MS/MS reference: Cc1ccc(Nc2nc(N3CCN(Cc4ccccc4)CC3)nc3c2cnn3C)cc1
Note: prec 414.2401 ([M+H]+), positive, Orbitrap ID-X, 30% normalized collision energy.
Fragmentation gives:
91.054   38
254.127   52
255.135   49
281.151   999
307.167   35
309.182   99
322.177   33
371.198   31
414.241   118
